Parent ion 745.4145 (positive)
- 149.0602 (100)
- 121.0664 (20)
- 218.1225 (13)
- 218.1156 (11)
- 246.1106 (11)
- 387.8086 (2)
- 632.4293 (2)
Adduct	[2M+H]+
Formula	C21H28N2O4
Groups	amide; benzene ring; morpholine; pyrrolidine
Smiles	CCOc1ccccc1C(=O)N1CCCC1C(=O)N1CCOC2(CCC2)C1
Instrument	Bruker timsTOF Pro 2
Collision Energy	60 eV
Ccs	274.0
